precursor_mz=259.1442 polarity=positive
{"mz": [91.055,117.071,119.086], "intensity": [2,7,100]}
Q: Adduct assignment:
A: [M+H]+
Q: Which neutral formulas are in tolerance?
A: C15H18N2O2 (+0.4 ppm), C10H21F3N2S (-3.2 ppm), C10H19ClN6 (+3.7 ppm), C10H18F4N2O (+5.4 ppm); 14 CHNOPSFCl formulas within 10 ppm
Q: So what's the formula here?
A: C15H18N2O2
Q: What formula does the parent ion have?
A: C15H19N2O2+
Q: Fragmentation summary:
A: 119.086 C9H11+; 117.071 C9H9+
Q: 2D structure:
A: CCc1ccccc1CNC(=O)c1nc(C)oc1C
Q: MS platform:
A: Bruker timsTOF Pro 2
Q: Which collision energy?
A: 20 eV
Q: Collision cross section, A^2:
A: 231.7
